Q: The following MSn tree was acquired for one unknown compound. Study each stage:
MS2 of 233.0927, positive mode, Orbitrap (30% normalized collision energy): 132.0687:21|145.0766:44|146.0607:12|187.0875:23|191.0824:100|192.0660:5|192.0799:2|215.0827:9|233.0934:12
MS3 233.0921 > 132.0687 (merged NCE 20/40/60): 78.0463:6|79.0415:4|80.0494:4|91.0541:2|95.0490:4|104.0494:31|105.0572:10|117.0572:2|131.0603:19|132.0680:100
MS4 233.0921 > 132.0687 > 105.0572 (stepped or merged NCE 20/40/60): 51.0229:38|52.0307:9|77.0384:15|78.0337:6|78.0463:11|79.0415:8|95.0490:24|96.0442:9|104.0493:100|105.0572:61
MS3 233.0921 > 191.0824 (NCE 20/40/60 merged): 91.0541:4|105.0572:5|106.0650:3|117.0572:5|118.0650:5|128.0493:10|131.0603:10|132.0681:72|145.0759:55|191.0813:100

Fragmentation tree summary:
C12H13N2O3+ -(C4H5O3)-> C8H8N2+ -(CHN)-> C7H7N+
C12H13N2O3+ -(C2H2O)-> C10H11N2O2+
Question: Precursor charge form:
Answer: [M+H]+
Question: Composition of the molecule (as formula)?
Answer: C12H12N2O3
Question: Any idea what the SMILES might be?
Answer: CC(=O)Nc1cccc2c1ccn2CC(=O)O
Question: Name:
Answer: 2-(4-acetamido-1H-indol-1-yl)acetic acid
